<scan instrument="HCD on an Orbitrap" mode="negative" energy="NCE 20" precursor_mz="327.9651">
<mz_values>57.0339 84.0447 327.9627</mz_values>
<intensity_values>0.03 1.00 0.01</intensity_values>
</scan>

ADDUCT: [M-H]-
FORMULA: C12H12BrNO3S
FRAGMENTS: 57.0339 C3H5O-
RDBE: 7
SMILES: CC(=O)N1C(C(=O)O)CSC1c1cccc(Br)c1
